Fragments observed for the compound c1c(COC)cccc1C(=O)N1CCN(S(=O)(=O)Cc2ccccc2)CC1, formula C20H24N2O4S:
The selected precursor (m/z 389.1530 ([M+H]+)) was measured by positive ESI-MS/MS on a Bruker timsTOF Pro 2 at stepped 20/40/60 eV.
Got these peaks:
89.039|173 [C7H5+] 91.054|999 [C7H7+] 119.050|74 [C8H7O+] 121.065|85 [C8H9O+] 149.060|615 [C9H9O2+] 166.078|25 203.118|43 [C12H15N2O+] 209.097|97 233.129|53 [C13H17N2O2+] 293.165|104 325.191|133 389.153|74 [C20H25N2O4S+]
CCS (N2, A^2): 193.0
